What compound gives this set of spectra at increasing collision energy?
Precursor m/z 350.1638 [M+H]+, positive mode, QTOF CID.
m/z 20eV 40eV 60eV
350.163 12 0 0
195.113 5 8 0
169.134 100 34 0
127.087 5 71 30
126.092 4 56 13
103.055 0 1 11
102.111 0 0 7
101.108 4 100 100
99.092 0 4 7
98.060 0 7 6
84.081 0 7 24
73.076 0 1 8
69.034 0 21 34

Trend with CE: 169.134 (C9H17N2O+) dominant early, 101.108 (C5H13N2+) dominant late.
formula	C18H24ClN3O2
smiles	O=C(NCCc1ccccc1Cl)N1CCCN(C(=O)C2CC2)CC1
